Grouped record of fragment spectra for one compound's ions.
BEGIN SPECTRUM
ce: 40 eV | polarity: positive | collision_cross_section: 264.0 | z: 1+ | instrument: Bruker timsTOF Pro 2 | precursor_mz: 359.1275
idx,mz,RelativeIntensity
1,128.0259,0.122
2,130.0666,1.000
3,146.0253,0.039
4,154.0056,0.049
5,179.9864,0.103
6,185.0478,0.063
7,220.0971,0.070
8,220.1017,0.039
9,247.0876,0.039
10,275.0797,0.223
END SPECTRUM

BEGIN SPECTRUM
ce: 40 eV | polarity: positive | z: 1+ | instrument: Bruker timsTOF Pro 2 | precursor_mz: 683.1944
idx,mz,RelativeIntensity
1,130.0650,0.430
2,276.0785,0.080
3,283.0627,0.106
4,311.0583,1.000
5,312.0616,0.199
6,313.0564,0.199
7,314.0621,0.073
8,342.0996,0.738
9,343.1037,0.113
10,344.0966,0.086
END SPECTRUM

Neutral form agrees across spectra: 341.0937 from 359.1275 as [M+NH4]+; 341.0936 from 683.1944 as [2M+H]+.
Q: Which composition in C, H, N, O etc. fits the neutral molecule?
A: C18H16ClN3O2
Q: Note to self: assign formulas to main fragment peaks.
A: from the [2M+H]+ precursor, 342.0996 C18H17ClN3O2+, 311.0583 C17H12ClN2O2+, 283.0627 C16H12ClN2O+, 130.0650 C9H8N+
Q: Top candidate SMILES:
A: CNC(=O)c1ccc(Cl)c(NC(=O)Cc2c[nH]c3ccccc23)c1
